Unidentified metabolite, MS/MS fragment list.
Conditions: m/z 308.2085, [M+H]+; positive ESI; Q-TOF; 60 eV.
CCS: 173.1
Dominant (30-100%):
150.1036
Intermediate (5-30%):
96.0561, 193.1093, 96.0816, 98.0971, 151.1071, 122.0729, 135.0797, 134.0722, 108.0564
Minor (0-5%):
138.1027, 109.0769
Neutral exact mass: 307.2008. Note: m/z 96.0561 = C4H6N3+. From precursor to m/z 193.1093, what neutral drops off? C6H13NO. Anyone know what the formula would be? C15H25N5O2. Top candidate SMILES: CC1(O)CCCN(C(=O)NCc2nnc3n2CCCCC3)C1.
